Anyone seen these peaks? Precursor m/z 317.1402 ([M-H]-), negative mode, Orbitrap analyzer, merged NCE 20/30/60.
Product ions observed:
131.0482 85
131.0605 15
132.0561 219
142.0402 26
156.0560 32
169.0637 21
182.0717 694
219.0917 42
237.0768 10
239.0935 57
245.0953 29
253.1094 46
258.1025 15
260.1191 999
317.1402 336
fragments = 260.1191 C17H14N3-, 239.0935 C13H11N4O-, 182.0717 C11H8N3-, 132.0561 C7H6N3-, 131.0482 C7H5N3-
neutral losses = C6H6 (benzene) to 239.0935
formula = C19H18N4O
smiles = c1ccc2nc3n(c2c1)C(c1ccccc1)C(C(=O)NC)=C(C)N3
